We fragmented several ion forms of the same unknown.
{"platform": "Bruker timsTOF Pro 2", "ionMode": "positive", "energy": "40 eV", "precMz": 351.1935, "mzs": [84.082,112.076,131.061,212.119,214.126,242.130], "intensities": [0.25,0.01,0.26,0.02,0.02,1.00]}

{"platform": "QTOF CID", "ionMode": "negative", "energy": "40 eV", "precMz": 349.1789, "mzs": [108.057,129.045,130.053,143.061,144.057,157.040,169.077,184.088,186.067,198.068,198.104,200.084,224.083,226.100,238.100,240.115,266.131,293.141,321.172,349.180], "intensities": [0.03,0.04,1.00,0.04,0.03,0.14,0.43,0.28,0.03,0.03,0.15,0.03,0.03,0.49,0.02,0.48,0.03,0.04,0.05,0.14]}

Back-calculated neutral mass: 350.1862 from 351.1935 as [M+H]+, 350.1862 from 349.1789 as [M-H]-.
What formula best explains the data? C19H22N6O
Base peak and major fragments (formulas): from the [M+H]+ precursor, 242.130 C14H16N3O+, 131.061 C8H7N2+, 84.082 C5H10N+
Connectivity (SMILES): C(C1CCCN1C(=O)Cc1ccc2[nH]ncc2c1)n1cc(C2CC2)nn1
